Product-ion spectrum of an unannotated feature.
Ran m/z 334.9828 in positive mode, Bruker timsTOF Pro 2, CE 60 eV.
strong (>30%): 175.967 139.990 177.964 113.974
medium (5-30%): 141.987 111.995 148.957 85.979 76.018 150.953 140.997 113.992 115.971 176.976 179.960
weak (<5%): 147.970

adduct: [M+H]+
formula: C9H10Cl2F2N2O3S
smiles: CN(C)S(=O)(=O)Nc1cc(Cl)c(OC(F)F)c(Cl)c1
